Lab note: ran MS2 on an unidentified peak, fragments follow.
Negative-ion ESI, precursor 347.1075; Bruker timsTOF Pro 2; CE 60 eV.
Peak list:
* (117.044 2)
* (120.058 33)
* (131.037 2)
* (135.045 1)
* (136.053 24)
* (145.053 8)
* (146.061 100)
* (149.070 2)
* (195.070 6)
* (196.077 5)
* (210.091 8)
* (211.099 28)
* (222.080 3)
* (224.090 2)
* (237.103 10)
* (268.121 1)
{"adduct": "[M-H]-", "neutral_mass": "348.1144", "precursor_ion": "C17H19N2O4S-", "fragments": "120.058 C8H8O-", "formula": "C17H20N2O4S", "rdbe": "9", "groups": "methoxy; sulfonamide; benzene ring; pyridine", "smiles": "COc1c(C)cc(S(=O)(=O)Nc2cnc3c(c2)COCC3)cc1C"}
